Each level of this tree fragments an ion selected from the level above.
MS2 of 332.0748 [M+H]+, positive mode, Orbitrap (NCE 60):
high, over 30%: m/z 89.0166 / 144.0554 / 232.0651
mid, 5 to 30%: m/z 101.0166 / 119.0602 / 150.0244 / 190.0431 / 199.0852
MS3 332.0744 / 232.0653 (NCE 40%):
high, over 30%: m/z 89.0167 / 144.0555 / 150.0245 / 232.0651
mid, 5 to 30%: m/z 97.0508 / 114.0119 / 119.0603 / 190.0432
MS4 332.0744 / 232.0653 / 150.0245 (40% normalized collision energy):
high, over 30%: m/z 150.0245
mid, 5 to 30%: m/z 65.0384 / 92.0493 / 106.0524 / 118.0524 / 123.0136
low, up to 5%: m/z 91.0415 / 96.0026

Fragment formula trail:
C13H14N7S2+, minus C3H4N2S gives C10H10N5S+
Neutral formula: C13H13N7S2
Enter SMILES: Cc1nnc(SCc2nc(N)nc(Nc3ccccc3)n2)s1
